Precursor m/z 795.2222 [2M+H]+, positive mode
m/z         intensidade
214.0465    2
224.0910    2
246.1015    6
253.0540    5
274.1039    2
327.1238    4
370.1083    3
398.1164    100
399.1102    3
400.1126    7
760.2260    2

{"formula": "C18H18F3N3O2S", "rdbe": "10", "smiles": "c1(C2CN(C(=O)c3snnc3C3CC3)C(C)CO2)cccc(C(F)(F)F)c1", "instrument": "Bruker timsTOF Pro 2", "collision_energy": "20/40/60 eV combined", "ccs": "247.0"}
